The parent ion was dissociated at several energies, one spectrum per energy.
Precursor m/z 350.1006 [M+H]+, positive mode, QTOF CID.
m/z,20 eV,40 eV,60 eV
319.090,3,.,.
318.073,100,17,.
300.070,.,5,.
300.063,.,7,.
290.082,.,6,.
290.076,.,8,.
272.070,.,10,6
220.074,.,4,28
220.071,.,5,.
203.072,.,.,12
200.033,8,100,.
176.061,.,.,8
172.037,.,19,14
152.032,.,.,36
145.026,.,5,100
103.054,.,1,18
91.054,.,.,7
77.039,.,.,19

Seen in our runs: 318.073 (C17H11F3NO2+) tops the low-energy scan, 145.026 (C7H4F3+) tops the high-energy scan.
fragments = 318.073 C17H11F3NO2+, 220.074 C15H10NO+, 172.037 C8H5F3N+, 145.026 C7H4F3+, 103.054 C8H7+, 77.039 C6H5+
formula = C18H14F3NO3
smiles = COCc1c(C(=O)Nc2ccc(C(F)(F)F)cc2)oc2ccccc12
